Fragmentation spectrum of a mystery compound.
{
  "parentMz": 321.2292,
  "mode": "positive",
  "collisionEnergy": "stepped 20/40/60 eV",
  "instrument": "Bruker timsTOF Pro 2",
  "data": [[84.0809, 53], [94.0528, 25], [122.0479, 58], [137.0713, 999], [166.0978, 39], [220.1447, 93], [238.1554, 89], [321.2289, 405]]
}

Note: [M+H]+ assumed; M = 321.2292 - 1.0073 = 320.2219 Da.
At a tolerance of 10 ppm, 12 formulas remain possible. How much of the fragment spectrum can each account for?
C17H28N4O2 +2.2 ppm, 100%
C12H29ClN8 +4.8 ppm, 98%
C10H25FN10O +7.0 ppm, 23%
C12H26F2N8 -9.1 ppm, 79%
Fragments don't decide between C17H28N4O2 and C12H29ClN8 here. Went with C17H28N4O2 (+2.2 ppm, RDBE 6).
Explained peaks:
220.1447 C12H18N3O+, loss of C5H11NO
166.0978 C8H12N3O+, loss of C9H17NO
137.0713 C7H9N2O+, loss of C10H20N2O
122.0479 C6H6N2O+, loss of C11H23N2O
84.0809 C5H10N+, loss of C12H19N3O2; tetrahydropyridinium (piperidine type)
Explained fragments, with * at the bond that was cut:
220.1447 *C1CCN(C(=O)c2cc(C(C)C)[nH]n2)CC1
137.0713 *C(=O)c1cc(C(C)C)[nH]n1
84.0809 *C1CCN(*)CC1
Assigned: 2-methyl-4-{1-[5-(propan-2-yl)-1H-pyrazole-3-carbonyl]piperidin-4-yl}morpholine / C17H28N4O2 / CC1CN(C2CCN(C(=O)c3cc(C(C)C)[nH]n3)CC2)CCO1
